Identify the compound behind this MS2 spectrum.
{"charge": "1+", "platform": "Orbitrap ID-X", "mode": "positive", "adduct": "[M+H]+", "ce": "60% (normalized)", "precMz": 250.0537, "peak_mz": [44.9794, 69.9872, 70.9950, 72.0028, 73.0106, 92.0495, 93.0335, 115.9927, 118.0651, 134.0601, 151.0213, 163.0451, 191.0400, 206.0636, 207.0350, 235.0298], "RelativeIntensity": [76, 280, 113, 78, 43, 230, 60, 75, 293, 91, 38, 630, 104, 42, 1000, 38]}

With [M+H]+ as the ion type, we get M = 250.0537 - 1.0073 = 249.0464.
Got 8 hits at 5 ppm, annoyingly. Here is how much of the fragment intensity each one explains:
C10H5F2N5O +0.8 ppm, 42%
C12H11NO3S +1.8 ppm, 100%
C10H13F2NS2 +2.7 ppm, 56%
C9H12FNO4S -2.7 ppm, 63%
Looks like C12H11NO3S is the answer: fragments fit, +1.8 ppm, RDBE 8.
Annotated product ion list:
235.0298 C11H9NO3S+, loss of a methyl radical (CH3)
207.0350 C10H9NO2S+, loss of C2H3O
206.0636 C11H12NOS+, loss of carbon dioxide (CO2)
191.0400 C10H9NOS+, loss of C2H3O2
163.0451 C9H9NS+, loss of C3H3O3
93.0335 C6H5O+, loss of C6H7NO2S
Candidate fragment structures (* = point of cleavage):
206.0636 *c1sc(-c2cccc(OC)c2)nc1C
93.0335 *Oc1cccc(*)c1
These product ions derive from COc1cccc(-c2nc(C)c(C(=O)O)s2)c1, molecular formula C12H11NO3S.
